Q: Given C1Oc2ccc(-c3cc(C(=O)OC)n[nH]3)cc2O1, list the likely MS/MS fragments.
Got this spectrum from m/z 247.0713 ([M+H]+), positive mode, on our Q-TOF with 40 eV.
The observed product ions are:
high: 160.040
mid: 215.045 [C11H7N2O3+] / 104.050 / 101.039 / 129.034 / 77.039 [C6H5+] / 157.029 / 130.029
CCS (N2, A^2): 155.4
